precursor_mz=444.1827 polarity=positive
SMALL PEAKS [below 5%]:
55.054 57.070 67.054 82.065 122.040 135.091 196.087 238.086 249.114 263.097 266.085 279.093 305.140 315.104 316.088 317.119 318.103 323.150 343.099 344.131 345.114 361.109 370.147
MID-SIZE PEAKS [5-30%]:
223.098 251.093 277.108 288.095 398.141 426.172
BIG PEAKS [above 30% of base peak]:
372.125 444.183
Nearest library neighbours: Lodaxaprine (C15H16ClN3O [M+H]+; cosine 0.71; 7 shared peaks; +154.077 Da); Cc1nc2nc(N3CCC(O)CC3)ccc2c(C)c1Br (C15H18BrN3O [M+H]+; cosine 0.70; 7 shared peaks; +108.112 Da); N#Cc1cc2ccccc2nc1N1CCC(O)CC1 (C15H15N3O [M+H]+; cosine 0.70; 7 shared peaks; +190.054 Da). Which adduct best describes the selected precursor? [M+H]+. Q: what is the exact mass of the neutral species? 443.1758. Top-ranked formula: C25H22FN5O2. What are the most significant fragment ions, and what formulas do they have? 426.172 C25H21FN5O+; 398.141 C23H17FN5O+; 372.125 C21H15FN5O+. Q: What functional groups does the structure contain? lactam; alcohol; benzene ring; piperidine; pyrazole; pyrimidine; aryl fluoride. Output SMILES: C1(O)CCN(c2nccc3c(-c4ccc5c(c4)CC(=O)N5)c(-c4ccc(F)cc4)nn23)CC1. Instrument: Orbitrap ID-X. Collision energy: merged NCE 20/45/60.
